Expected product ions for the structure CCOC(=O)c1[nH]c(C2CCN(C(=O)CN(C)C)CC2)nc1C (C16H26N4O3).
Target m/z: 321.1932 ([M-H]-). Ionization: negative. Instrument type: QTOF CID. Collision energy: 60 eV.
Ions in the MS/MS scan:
79.0289 | 10 "C4H3N2-"; 92.0489 | 5;
107.0606 | 78 "C6H7N2-"; 120.0690 | 6 "C7H8N2-";
133.0637 | 4; 133.0782 | 4 "C8H9N2-";
135.0934 | 17 "C8H11N2-"; 151.0511 | 12 "C7H7N2O2-";
162.1031 | 39 "C9H12N3-"; 164.1192 | 100 "C9H14N3-";
179.0837 | 25 "C9H11N2O2-"; 234.1275 | 6 "C12H16N3O2-"
Ion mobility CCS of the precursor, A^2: 199.2
